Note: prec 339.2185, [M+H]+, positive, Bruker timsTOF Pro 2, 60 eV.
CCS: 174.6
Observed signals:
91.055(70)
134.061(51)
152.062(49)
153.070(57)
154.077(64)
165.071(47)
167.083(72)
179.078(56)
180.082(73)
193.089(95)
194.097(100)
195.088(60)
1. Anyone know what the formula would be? C20H26N4O
2. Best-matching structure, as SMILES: CN1CCN(Cc2cccc(NCc3cccc(C(N)=O)c3)c2)CC1
